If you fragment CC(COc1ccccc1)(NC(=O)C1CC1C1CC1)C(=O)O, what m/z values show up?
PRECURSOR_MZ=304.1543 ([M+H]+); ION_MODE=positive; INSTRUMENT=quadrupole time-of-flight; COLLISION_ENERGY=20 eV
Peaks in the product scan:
mz: 67.0541, 79.0539, 81.0697, 102.0548, 105.0691, 109.0649, 126.0914, 133.0649, 150.0918, 164.1067, 196.0972, 210.1128, 258.1493, 304.1545
int: 2.8, 14.9, 100.0, 3.6, 2.1, 42.9, 5.6, 6.9, 74.4, 2.5, 34.2, 22.5, 4.1, 32.9
assignment: C5H7+, C6H7+, C6H9+, C4H8NO2+, C8H9+, C7H9O+, C7H12NO+, C9H9O+, C9H12NO+, C10H14NO+, C10H14NO3+, C11H16NO3+, C16H20NO2+, C17H22NO4+
Collision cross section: 176.5
